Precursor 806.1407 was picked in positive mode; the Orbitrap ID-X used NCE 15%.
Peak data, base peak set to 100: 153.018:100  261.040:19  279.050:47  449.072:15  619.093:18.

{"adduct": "[M+NH4]+", "formula": "C34H28O22", "groups": "ester, phenol, alcohol, benzene ring", "smiles": "O=C(OCC1OC(OC(=O)c2cc(O)c(O)c(O)c2)C(O)C(OC(=O)c2cc(O)c(O)c(O)c2)C1OC(=O)c1cc(O)c(O)c(O)c1)c1cc(O)c(O)c(O)c1", "name": "1,3,4,6-Tetragalloylglucose", "reported_from": "Euphorbia helioscopia, Euphorbia watanabei and others"}
